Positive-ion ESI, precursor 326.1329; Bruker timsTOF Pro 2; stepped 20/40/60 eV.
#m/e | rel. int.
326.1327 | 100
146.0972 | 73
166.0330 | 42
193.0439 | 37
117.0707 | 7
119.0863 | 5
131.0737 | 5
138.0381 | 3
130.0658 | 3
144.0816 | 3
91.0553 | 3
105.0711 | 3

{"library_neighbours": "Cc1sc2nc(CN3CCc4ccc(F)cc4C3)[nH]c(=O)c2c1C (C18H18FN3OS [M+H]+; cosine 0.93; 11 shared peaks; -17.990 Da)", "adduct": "[M+H]+", "candidate_formulas": "C18H19N3OS (+2.3 ppm), C23H16FN (-3.2 ppm), C10H18ClF2N7O (+8.2 ppm), C11H24N3O4PS (+9.6 ppm); 46 CHNOPSFCl formulas within 10 ppm", "formula": "C18H19N3OS", "diagnostic_ions": "91.0553 = benzyl/tropylium", "groups": "tertiary amine; benzene ring; thiophene; pyrimidine", "smiles": "N1(Cc2nc3sc(C)c(C)c3c(=O)[nH]2)CCc2ccccc2C1"}
